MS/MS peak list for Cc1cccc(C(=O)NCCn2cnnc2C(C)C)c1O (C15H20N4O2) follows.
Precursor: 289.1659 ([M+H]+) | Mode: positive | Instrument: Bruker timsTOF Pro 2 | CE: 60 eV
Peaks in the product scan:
# m/z (Th) | rel_int
77.0389 | 0.64
79.0546 | 0.41
107.0496 | 0.27
116.0499 | 0.03
134.0603 | 0.06
135.0446 | 1.00
178.0869 | 0.04
